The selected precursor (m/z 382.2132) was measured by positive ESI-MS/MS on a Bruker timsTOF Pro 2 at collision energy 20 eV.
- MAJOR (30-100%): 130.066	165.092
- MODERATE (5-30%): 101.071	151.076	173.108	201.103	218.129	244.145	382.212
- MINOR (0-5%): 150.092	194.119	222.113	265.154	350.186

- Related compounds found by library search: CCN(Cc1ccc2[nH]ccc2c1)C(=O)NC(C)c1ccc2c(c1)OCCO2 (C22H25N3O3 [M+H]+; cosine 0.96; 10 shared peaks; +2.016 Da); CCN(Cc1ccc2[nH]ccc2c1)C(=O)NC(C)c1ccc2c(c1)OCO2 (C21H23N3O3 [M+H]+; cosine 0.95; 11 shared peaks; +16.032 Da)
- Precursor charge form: [M+H]+
- Candidate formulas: C15H33ClN5O2P (-0.3 ppm), C22H27N3O3 (+1.8 ppm), C19H34ClF2NS (-2.4 ppm), C14H31N5O5S (+3.5 ppm), C16H28N7O2P (+4.5 ppm); 50 CHNOPSFCl formulas within 10 ppm
- Deduce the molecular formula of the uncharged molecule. C22H27N3O3
- For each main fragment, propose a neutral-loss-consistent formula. 165.092 C10H13O2+, 130.066 C9H8N+, 101.071 C4H9N2O+
- Structural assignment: CCN(Cc1ccc2[nH]ccc2c1)C(=O)NC(C)c1ccc(OC)c(OC)c1
